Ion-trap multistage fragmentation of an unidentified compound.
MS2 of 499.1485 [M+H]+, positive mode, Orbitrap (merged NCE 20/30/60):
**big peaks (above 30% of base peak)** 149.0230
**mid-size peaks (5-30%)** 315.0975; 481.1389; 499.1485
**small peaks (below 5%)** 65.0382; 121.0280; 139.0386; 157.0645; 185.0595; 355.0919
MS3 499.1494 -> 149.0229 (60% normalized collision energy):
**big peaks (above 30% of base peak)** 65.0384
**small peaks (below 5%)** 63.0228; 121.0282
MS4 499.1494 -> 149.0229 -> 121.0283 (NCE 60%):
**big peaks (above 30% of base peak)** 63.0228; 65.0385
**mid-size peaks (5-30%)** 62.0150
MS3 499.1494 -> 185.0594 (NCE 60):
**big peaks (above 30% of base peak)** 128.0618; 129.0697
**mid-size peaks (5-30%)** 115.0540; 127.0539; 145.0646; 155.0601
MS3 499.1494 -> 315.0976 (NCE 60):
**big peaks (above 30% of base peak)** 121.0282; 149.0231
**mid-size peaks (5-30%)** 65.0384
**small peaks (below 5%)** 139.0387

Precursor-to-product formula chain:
C28H23N2O7+ -(C20H18N2O4)-> C8H5O3+ -(CO)-> C7H5O2+
C28H23N2O7+ -(C16H14N2O5)-> C12H9O2+
C28H23N2O7+ -(C12H8O2)-> C16H15N2O5+
Question: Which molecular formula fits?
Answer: C28H22N2O7
Question: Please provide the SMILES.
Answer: COc1cc(C=NNC(=O)COc2cccc3ccccc23)ccc1OC(=O)c1ccc2c(c1)OCO2
